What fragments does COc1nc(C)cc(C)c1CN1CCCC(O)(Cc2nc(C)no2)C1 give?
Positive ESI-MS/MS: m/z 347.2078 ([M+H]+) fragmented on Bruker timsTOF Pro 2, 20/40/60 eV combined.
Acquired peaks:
big peaks, >30%: [120.0817 [C8H10N+]	150.0926 [C9H12NO+]]
mid-size peaks, 5-30%: [107.0738 [C7H9N+]	122.0973 [C8H12N+]	347.2084 [C18H27N4O3+]]
small peaks, <5%: [77.0399	91.0552 [C7H7+]	93.0710	106.0661 [C7H8N+]]
